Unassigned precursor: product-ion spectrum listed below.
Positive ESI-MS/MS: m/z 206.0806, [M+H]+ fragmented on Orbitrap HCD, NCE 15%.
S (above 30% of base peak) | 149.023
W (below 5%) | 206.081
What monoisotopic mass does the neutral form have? 205.0739
Formula, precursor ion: C11H12NO3+
Annotate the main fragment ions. 149.023 C8H5O3+
Looking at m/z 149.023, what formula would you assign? C8H5O3+
How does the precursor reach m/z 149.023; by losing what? C3H7N
Molecular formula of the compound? C11H11NO3
Degrees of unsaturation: 7
Anyone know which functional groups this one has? carboxylic acid; amide; benzene ring
Structural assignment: O=C(O)c1ccc(C(=O)NC2CC2)cc1
